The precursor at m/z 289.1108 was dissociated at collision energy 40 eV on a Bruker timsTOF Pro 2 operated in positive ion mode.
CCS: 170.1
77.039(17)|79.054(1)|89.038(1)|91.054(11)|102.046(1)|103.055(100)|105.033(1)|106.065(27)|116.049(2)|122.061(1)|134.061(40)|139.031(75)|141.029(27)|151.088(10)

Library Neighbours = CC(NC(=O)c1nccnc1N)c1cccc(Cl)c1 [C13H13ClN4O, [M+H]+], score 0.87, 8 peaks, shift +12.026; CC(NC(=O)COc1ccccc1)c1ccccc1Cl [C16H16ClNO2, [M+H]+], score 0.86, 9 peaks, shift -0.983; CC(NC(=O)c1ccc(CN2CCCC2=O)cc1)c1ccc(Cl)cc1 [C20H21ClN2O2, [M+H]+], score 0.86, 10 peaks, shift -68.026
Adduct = [M+H]+
Candidate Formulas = C16H17ClN2O (+2.0 ppm), C11H17FN4O2S (-7.3 ppm), C11H14F6N2 (-9.0 ppm), C17H20S2 (+10.0 ppm); 40 CHNOPSFCl formulas within 10 ppm
Formula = C16H17ClN2O
Fragments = 139.031 C8H8Cl+, 134.061 C8H8NO+, 103.055 C8H7+
Diagnostic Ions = 91.054 = benzyl/tropylium; 77.039 = phenyl
Groups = amide; secondary amine; benzene ring; aryl chloride
Smiles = CC(NCc1ccc(C(N)=O)cc1)c1ccccc1Cl
